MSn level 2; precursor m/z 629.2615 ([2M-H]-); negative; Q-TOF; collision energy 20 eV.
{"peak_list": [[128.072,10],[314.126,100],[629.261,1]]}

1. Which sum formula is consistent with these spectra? C15H17N5O3
2. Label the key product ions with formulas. 314.126 C15H16N5O3-; 128.072 C6H10NO2-
3. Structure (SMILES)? O=C(Nc1cnn(-c2ccncc2)c1)N1CCCC(C(=O)O)C1
